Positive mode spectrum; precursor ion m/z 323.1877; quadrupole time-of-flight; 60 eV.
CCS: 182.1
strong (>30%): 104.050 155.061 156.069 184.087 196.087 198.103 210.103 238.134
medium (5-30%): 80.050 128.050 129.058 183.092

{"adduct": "[M+H]+", "formula": "C19H22N4O", "groups": "amide; aniline nitrogen; benzene ring; piperidine; pyrimidine", "smiles": "O=C(NC1CC1)C1CCCN(c2ccnc(-c3ccccc3)n2)C1"}
